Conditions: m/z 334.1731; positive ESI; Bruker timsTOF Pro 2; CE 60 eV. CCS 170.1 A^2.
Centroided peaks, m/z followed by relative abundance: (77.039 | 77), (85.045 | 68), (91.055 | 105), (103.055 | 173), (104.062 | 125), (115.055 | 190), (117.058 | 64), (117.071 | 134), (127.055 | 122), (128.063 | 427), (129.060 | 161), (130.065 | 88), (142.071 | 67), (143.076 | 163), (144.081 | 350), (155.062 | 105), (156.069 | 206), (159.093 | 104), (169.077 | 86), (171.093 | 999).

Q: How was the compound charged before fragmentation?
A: [M+H]+
Q: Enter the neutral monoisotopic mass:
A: 333.1653
Q: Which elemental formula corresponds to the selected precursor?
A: C18H22F2N3O+
Q: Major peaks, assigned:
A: 144.081 C10H10N+, 129.060 C6H8FNO+, 115.055 C6H8FO+
Q: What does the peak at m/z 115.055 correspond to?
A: C6H8FO+
Q: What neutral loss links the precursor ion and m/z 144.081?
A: C8H12F2N2O
Q: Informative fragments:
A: 91.055 = benzyl/tropylium
Q: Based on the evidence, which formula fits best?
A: C18H21F2N3O
Q: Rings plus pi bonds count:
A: 9
Q: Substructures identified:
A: amide, benzene ring, pyrazole
Q: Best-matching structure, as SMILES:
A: Cc1cc(-n2cccn2)ccc1CNC(=O)CC1CCC(F)(F)C1
